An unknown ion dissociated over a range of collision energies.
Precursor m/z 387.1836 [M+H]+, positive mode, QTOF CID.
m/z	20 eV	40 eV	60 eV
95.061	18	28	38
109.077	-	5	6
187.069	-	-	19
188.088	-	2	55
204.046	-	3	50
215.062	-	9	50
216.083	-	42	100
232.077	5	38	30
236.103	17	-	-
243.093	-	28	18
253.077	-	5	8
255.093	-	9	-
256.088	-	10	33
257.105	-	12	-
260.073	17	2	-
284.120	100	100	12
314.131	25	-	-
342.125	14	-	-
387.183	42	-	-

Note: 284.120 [C16H15FN3O+] is the top peak at low CE, replaced by 216.083 [C13H11FNO+] once the energy is high.
fragments	342.125 C18H17FN3O3+; 314.131 C17H17FN3O2+; 284.120 C16H15FN3O+; 260.073 C14H11FNO3+; 256.088 C14H11FN3O+; 243.093 C14H12FN2O+; 236.103 C11H14N3O3+; 232.077 C13H11FNO2+
formula	C20H23FN4O3
smiles	CCN1C(=O)COC(C(=O)N2CCCc3c(F)cccc32)C1c1cnn(C)c1
